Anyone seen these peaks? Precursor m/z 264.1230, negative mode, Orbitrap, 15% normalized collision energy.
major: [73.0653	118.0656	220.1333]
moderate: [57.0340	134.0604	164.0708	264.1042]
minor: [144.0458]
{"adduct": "[M-H]-", "neutral_mass": "265.1314", "formula": "C14H19NO4", "fragments": "220.1333 C13H18NO2-, 164.0708 C9H10NO2-, 118.0656 C8H8N-, 73.0653 C4H9O-, 57.0340 C3H5O-", "class": "Organic acids and derivatives / Carboxylic acids and derivatives", "name": "boc-d-n-me-phg-oh", "smiles": "CN(C(=O)OC(C)(C)C)C(C(=O)O)c1ccccc1"}
